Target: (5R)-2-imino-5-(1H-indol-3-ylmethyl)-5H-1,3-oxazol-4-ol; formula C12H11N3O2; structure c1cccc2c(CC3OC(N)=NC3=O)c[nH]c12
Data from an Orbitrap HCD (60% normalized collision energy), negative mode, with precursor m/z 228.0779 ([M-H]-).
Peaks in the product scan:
high (above 30% of base peak) at m/z 41.014; 41.998; 142.066.
mid (5-30%) at m/z 116.050; 128.050; 130.066.
low (below 5%) at m/z 99.020; 140.050; 146.061; 158.061; 167.061.
